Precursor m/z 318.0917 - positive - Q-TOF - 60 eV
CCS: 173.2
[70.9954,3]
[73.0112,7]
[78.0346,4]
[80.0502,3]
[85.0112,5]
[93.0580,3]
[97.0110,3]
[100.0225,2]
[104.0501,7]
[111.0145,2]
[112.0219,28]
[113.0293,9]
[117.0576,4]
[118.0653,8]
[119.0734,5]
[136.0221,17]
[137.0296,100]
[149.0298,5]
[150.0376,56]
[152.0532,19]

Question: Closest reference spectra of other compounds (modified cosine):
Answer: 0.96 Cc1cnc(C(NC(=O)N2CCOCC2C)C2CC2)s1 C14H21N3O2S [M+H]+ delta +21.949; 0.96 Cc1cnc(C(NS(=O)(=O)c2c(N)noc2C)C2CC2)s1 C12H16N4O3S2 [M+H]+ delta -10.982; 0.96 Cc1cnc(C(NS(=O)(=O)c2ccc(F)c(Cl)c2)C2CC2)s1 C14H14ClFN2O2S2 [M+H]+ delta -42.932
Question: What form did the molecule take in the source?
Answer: [M+H]+
Question: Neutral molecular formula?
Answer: C15H15N3O3S
Question: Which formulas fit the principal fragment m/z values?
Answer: 152.0532 C8H10NS+, 150.0376 C8H8NS+, 137.0296 C7H7NS+, 136.0221 C7H6NS+, 112.0219 C5H6NS+
Question: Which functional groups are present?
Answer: carboxylic acid; amide; pyridine; thiazole
Question: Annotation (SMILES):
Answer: Cc1cnc(C(NC(=O)c2cccc(C(=O)O)n2)C2CC2)s1
